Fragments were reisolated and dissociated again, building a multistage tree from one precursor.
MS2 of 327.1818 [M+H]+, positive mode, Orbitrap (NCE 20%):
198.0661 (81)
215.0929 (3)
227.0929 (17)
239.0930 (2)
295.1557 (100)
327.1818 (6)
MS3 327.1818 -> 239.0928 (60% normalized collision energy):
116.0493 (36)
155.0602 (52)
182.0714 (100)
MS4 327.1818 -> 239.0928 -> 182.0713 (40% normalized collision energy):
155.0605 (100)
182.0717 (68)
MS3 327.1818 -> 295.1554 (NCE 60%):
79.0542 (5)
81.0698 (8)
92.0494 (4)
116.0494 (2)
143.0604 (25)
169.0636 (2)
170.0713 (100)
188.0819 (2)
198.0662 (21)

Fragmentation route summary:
C18H23N4O2+ -(C5H12O)-> C13H11N4O+ -(C2H3NO)-> C11H8N3+
C18H23N4O2+ -(CH4O)-> C17H19N4O+
{"formula": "C18H22N4O2", "smiles": "COC1(C)CCN(C(=O)c2cccc(Nc3cnccn3)c2)CC1"}
